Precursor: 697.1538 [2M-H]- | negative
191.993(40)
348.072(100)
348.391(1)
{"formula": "C14H17F2NO5S", "groups": "carboxylic acid; sulfonamide; benzene ring; aryl fluoride", "smiles": "O=C(O)C(CNS(=O)(=O)c1ccc(F)c(F)c1)C1CCOCC1", "instrument": "Bruker timsTOF Pro 2", "collision_energy": "40 eV", "ccs": "243.0"}
